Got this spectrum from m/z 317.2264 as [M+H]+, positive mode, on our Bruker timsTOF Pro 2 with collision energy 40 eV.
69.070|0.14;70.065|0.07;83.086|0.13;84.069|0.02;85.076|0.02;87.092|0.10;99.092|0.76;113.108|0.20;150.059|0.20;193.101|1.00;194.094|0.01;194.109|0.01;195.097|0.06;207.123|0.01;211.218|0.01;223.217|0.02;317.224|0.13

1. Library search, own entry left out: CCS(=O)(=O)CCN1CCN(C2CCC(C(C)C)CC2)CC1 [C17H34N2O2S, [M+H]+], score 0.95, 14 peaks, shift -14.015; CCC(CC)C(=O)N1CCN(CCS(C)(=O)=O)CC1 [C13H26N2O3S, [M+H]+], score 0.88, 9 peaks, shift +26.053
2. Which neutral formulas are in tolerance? C14H26F2N6 (+1.3 ppm), C16H32N2O2S (+2.1 ppm), C11H27F3N6O (-2.3 ppm), C18H33ClO2 (+7.0 ppm), C17H33O3P (+7.6 ppm); 10 CHNOPSFCl formulas within 10 ppm
3. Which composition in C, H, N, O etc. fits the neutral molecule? C16H32N2O2S
4. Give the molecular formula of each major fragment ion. 150.059 C5H12NO2S+, 113.108 C6H13N2+, 99.092 C5H11N2+
5. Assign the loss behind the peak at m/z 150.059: C11H21N
6. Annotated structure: CC(C)C1CCC(N2CCN(CCS(C)(=O)=O)CC2)CC1
